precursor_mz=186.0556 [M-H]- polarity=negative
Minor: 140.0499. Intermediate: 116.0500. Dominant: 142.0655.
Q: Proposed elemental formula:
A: C11H9NO2
Q: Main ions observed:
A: 142.0655 C10H8N-; 140.0499 C10H6N-; 116.0500 C8H6N-
Q: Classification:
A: Indoles and derivatives
Q: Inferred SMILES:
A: c1ccc2[nH]cc(C=CC(=O)O)c2c1
Q: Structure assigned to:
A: 3-Indoleacrylic acid
Q: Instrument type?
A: Orbitrap ID-X
Q: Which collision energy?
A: NCE 60
